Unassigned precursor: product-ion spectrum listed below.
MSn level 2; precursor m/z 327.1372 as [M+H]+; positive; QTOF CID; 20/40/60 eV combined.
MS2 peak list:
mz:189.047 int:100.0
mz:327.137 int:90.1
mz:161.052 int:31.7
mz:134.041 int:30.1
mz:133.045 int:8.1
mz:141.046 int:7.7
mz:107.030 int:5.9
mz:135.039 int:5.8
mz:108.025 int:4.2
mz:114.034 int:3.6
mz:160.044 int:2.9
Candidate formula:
C16H15FN6O
Compound:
1-(2-fluoro-4-{3-methyl-5H,6H,7H,8H-[1,2,4]triazolo[4,3-a]pyrazine-7-carbonyl}phenyl)-1H-pyrazole
Q: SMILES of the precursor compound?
Cc1nnc2n1CCN(C(=O)c1ccc(-n3cccn3)c(F)c1)C2
